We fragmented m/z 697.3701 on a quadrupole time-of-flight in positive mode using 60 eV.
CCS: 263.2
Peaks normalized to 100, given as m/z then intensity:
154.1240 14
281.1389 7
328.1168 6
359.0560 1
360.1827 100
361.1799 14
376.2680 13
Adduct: [2M+Na]+
Neutral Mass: 337.1903
Formula: C19H23N5O
Smiles: CC(C)c1cc(C(=O)N(C)Cc2cc(-c3ccccc3)[nH]n2)n(C)n1
